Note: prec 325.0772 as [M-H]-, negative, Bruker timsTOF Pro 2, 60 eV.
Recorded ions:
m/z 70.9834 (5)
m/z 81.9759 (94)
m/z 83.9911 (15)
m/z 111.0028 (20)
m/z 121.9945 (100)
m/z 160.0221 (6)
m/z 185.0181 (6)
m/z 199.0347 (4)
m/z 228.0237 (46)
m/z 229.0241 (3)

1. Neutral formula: C16H14N4O2S
2. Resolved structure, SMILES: C=CCNC(=O)Cn1cnc2c(-c3ccccc3)nsc2c1=O
